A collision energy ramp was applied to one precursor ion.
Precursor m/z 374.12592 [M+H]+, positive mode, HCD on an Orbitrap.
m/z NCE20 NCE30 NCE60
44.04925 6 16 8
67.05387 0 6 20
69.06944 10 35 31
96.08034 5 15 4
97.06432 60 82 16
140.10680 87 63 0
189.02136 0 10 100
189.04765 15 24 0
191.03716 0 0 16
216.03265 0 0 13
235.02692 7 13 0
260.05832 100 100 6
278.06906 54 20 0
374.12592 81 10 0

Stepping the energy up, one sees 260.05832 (C13H11ClN3O+) lose its lead to 189.02136 (C10H6ClN2+).
fragments	278.06906 C13H13ClN3O2+, 260.05832 C13H11ClN3O+, 216.03265 C11H7ClN3+, 191.03716 C10H8ClN2+, 189.02136 C10H6ClN2+, 140.10680 C8H14NO+, 97.06432 C6H9O+, 96.08034 C6H10N+
formula	C19H20ClN3O3
smiles	C12(CCOCC1)CN(C(=O)c1ccnc(-c3ccc(Cl)cc3)n1)CCO2
